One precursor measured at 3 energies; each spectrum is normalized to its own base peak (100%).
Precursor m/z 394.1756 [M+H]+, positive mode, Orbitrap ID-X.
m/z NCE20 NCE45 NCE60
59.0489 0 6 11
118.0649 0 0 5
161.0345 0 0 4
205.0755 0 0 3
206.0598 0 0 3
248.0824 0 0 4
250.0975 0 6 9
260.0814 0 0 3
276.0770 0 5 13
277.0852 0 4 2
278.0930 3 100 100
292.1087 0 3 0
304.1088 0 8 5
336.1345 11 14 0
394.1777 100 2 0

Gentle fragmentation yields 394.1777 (C22H24N3O4+) as the main ion, while stronger fragmentation makes 278.0930 (C16H12N3O2+) the main ion.
1. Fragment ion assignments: 336.1345 C19H18N3O3+; 278.0930 C16H12N3O2+; 276.0770 C16H10N3O2+; 59.0489 C3H7O+
2. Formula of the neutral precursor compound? C22H23N3O4
3. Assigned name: Erlotinib
4. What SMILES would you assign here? C#Cc1cccc(Nc2ncnc3cc(OCCOC)c(OCCOC)cc23)c1
